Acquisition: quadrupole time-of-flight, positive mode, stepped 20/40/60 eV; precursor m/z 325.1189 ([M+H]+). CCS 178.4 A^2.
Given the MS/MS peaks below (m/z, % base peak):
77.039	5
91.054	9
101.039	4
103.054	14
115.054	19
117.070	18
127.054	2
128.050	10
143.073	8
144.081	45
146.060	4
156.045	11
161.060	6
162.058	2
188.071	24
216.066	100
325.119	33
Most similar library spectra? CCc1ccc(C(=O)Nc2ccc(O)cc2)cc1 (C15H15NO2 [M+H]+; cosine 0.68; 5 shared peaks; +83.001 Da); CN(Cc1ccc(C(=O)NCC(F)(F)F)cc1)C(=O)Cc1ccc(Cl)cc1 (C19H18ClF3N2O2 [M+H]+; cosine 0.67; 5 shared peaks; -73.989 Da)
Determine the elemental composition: C18H16N2O4
Identify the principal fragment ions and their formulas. 216.066 C12H10NO3+, 188.071 C11H10NO2+, 144.081 C10H10N+
Enter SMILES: COC(=O)c1ccc(-c2nc(Cn3cccc(C)c3=O)co2)cc1
What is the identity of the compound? methyl 4-{4-[(3-methyl-2-oxo-1,2-dihydropyridin-1-yl)methyl]-1,3-oxazol-2-yl}benzoate
